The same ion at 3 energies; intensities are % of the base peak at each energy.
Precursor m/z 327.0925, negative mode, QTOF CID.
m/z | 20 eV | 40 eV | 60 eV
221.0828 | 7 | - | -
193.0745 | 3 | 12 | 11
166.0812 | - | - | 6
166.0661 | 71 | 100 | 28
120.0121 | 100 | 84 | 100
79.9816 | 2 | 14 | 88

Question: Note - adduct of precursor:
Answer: [M-H]-
Question: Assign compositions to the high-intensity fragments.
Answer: 120.0121 C3H6NO2S-; 79.9816 H2NO2S-
Question: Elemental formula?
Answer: C16H16N4O2S
Question: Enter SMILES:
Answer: O=S(=O)(NCc1cn(-c2cccc3ccccc23)nn1)C1CC1
Question: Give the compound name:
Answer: N-{[1-(naphthalen-1-yl)-1H-1,2,3-triazol-4-yl]methyl}cyclopropanesulfonamide
